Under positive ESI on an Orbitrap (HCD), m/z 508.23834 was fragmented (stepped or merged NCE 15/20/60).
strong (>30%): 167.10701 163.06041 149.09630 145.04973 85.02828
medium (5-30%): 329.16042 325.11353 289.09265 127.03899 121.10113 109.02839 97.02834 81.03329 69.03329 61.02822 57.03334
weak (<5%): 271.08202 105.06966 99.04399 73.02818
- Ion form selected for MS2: [M+NH4]+
- Main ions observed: 149.09630 C10H13O+; 145.04973 C6H9O4+; 85.02828 C4H5O2+
- What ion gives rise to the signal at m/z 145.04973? C6H9O4+
- The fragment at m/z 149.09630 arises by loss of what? C12H25NO11
- Molecular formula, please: C22H34O12
- What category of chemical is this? Organic oxygen compounds > Organooxygen compounds > Carbohydrates and carbohydrate conjugates
- Structure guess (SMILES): CC1=C(C(=O)OC2OC(COC3OC(CO)C(O)C(O)C3O)C(O)C(O)C2O)C(C)(C)CC=C1
- Putative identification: jasminoside R
